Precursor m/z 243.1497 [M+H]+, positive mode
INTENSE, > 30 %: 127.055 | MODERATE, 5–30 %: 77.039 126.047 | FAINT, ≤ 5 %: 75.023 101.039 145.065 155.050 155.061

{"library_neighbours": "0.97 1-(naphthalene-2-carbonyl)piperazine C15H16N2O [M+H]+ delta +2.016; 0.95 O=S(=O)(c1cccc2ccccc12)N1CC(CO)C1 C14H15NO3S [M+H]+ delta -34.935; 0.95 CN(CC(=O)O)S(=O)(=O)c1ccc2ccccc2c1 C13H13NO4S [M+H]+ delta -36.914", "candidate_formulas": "C15H18N2O (+2.1 ppm), C14H23ClO (-5.4 ppm), C10H18F4N2 (+7.5 ppm), C8H15FN8 (+8.5 ppm); 8 CHNOPSFCl formulas within 10 ppm", "formula": "C15H18N2O", "fragments": "127.055 C10H7+, 126.047 C10H6+, 77.039 C6H5+", "diagnostic_ions": "77.039 = phenyl", "rdbe": "8", "smiles": "CC(CN)N(C)C(=O)c1ccc2ccccc2c1", "instrument": "Bruker timsTOF Pro 2", "collision_energy": "60 eV"}
